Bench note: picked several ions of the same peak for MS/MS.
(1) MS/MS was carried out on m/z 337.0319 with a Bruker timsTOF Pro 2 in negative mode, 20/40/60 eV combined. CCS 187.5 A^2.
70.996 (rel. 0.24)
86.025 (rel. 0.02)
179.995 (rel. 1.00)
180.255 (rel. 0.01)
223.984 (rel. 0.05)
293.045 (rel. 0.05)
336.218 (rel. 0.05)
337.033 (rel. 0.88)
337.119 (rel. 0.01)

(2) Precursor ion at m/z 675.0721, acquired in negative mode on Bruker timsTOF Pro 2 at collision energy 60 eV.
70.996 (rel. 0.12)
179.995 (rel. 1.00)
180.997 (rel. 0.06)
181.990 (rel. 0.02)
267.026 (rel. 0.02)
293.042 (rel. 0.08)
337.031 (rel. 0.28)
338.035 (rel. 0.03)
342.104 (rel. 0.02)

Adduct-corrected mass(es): 338.0392 from 337.0319 as [M-H]-; 338.0397 from 675.0721 as [2M-H]-.
1. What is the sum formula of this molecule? C14H14N2O4S2
2. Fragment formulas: from the [2M-H]- precursor, 293.042 C13H13N2O2S2-; 179.995 C8H6NS2-
3. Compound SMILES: Cc1nc(-c2cccs2)sc1C(=O)N1CCOC(C(=O)O)C1
